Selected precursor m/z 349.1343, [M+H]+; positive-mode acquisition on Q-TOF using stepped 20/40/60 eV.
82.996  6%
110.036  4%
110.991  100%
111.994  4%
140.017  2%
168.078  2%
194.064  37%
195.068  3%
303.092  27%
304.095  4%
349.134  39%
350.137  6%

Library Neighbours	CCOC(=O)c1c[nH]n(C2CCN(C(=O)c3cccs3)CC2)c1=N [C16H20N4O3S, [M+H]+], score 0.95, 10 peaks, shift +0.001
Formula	C16H20N4O3S
Neutral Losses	C2H6O (ethanol) to 303.092
Smiles	C(C)OC(=O)c1c[nH]n(C2CCN(C(=O)c3ccsc3)CC2)c1=N
Name	ethyl 3-imino-2-[1-(thiophene-3-carbonyl)piperidin-4-yl]-2,3-dihydro-1H-pyrazole-4-carboxylate
